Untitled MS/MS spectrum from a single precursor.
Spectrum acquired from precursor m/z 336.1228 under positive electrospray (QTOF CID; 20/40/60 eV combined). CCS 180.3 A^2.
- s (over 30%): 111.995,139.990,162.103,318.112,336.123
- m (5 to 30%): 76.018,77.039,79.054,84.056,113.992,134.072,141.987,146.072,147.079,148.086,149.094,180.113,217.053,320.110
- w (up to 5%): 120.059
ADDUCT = [M+H]+
FORMULA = C15H18ClN5O2
SMILES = Cn1cnnc1C1CC(O)C(CNC(=O)c2cncc(Cl)c2)C1
